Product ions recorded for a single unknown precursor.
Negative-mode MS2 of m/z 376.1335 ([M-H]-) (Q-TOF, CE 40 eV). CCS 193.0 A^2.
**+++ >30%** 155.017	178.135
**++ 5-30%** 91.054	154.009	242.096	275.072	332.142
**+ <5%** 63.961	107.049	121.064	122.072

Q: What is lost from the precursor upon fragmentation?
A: CO2 (carbon dioxide) to 332.142
Q: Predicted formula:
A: C18H23N3O4S
Q: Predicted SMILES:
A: Cc1ccc(S(=O)(=O)Nc2cnn(CC(C)C)c2C2CC2)cc1C(=O)O
